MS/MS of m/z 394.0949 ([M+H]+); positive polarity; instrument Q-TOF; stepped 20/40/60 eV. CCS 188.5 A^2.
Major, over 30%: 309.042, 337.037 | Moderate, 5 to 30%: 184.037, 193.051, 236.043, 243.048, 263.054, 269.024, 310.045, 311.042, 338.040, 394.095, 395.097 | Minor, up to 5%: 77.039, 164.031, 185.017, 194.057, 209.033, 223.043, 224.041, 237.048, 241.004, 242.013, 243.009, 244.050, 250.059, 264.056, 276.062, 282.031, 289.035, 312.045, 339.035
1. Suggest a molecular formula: C17H14F3N5OS
2. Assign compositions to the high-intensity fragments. 337.037 C14H8F3N4OS+; 309.042 C13H8F3N4S+; 263.054 C12H6F3N4+
3. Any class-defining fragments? 77.039 = phenyl
4. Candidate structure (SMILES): c1nn(-c2ccccc2)c2nc(C(F)(F)F)nc(SCC(=O)NCC=C)c12
